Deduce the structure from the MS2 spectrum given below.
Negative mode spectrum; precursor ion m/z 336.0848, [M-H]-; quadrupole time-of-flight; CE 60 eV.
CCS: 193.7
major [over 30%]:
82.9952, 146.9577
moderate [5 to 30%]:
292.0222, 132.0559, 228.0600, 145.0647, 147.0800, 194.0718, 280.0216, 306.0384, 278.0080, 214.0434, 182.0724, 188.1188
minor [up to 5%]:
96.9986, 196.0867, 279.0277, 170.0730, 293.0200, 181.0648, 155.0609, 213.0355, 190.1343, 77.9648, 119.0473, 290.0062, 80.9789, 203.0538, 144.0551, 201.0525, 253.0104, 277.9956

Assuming [M-H]-, what neutral mass results? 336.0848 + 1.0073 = 337.0921 Da.
Of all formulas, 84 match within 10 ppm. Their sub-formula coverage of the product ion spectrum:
C11H16FN3O8 -0.2 ppm, 90%
C15H19N3O2S2 +0.6 ppm, 99%
C14H21ClFNO3S +1.8 ppm, 88%
C13H21FNO4PS +2.3 ppm, 90%
C12H17F2N3O4S +3.8 ppm, 90%
Under C15H19N3O2S2, m/z 190.1343 reads as C11H16N3-; under C11H16FN3O8 it has no valid formula.
Result: C15H19N3O2S2 explains the most MS/MS signal at +0.6 ppm, RDBE 8.
Formulas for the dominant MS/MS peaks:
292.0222 C12H10N3O2S2-, loss of C3H8
280.0216 C11H10N3O2S2-, loss of C4H8
146.9577 C4H3O2S2-, loss of C11H15N3
132.0559 C7H6N3-, loss of C8H12O2S2
82.9952 C4H3S-, loss of C11H15N3O2S
The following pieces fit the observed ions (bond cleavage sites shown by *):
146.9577 *S(=O)(=O)c1ccsc1
82.9952 *c1ccsc1
Record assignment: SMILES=Cc1cc(NS(=O)(=O)c2ccsc2)cnc1N1CCCCC1; formula=C15H19N3O2S2
